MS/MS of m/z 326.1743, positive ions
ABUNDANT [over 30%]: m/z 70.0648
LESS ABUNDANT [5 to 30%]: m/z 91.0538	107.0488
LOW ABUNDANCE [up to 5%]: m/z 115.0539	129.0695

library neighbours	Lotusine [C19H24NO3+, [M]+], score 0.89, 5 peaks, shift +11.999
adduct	[M+H]+
formula	C20H23NO3
fragments	107.0488 C7H7O+, 91.0538 C7H7+, 70.0648 C4H8N+
diagnostic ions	107.0488 = hydroxybenzyl; 91.0538 = benzyl/tropylium; 70.0648 = pyrrolinium (proline/pyrrolidine immonium)
groups	amide; phenol; alcohol; benzene ring; pyrrolidine
smiles	O=C(Cc1ccc(O)cc1)N1CCCC1CC(O)c1ccccc1
instrument	Orbitrap ID-X
collision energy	NCE 60
